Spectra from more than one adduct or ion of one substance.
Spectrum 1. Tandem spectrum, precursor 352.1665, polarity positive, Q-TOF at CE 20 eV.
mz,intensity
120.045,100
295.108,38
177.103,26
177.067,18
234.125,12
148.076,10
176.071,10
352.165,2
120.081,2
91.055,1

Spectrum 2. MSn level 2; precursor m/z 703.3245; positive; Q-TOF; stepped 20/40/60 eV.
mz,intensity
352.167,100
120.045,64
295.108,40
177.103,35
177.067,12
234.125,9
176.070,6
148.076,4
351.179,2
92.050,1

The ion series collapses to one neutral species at 351.1592 from 352.1665 as [M+H]+, 351.1586 from 703.3245 as [2M+H]+.
{"formula": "C20H21N3O3", "fragments": "from the [M+H]+ precursor, 295.108 C17H15N2O3+; 234.125 C12H16N3O2+; 177.103 C10H13N2O+; 177.067 C9H9N2O2+; 120.045 C7H6NO+", "smiles": "c1(NC(=O)CNC(=O)Cc2ccccc2)ccc(C(=O)NC2CC2)cc1"}
